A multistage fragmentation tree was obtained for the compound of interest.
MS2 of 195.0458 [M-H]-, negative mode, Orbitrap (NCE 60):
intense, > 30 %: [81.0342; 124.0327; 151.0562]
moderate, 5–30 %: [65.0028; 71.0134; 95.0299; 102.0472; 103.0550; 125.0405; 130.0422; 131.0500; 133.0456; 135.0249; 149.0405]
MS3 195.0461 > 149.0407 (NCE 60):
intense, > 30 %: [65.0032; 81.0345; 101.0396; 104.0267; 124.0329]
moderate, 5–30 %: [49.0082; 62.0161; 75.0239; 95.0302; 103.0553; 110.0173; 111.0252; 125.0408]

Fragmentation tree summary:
C10H8FO3- -(CH2O2)-> C9H6FO-
Identify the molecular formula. C10H9FO3
Suggested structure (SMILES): O=C(O)C1CCc2ccc(F)cc2O1
